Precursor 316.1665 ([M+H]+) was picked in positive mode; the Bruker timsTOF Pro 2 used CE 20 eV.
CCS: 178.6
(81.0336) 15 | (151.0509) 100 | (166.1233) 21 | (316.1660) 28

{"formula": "C17H21N3O3", "fragments": "166.1233 C10H16NO+; 151.0509 C7H7N2O2+; 81.0336 C5H5O+", "name": "3-cyclopentyl-3-[(furan-2-yl)methyl]-1-(6-methoxypyridin-3-yl)urea", "smiles": "COc1ccc(NC(=O)N(Cc2ccco2)C2CCCC2)cn1"}
